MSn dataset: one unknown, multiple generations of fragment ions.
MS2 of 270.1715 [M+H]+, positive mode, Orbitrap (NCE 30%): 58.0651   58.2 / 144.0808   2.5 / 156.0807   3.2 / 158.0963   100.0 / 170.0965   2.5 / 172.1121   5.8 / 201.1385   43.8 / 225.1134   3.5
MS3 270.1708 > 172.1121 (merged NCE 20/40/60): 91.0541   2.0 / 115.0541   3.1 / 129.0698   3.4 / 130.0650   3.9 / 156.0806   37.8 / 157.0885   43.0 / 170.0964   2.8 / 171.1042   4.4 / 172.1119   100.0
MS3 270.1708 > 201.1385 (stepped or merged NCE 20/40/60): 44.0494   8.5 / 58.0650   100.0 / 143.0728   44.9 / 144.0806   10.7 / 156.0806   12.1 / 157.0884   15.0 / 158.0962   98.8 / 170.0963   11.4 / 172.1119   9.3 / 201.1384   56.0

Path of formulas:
C15H20N5+ -(C3H6N4)-> C12H14N+
C15H20N5+ -(C2H3N3)-> C13H17N2+
formula: C15H19N5
name: rizatriptan
smiles: CN(C)CCc1c[nH]c2ccc(Cn3cncn3)cc12
